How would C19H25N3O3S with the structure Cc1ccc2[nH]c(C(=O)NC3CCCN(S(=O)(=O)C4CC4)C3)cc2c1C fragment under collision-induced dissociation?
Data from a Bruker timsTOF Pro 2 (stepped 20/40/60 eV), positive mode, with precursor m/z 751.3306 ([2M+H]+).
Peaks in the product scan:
TALL [> 30 %]: 146.0973 [C10H12N+], 172.0766 [C11H10NO+], 376.1692 [C19H26N3O3S+]
MEDIUM [5–30 %]: 188.0754 [C8H14NO2S+], 231.0804
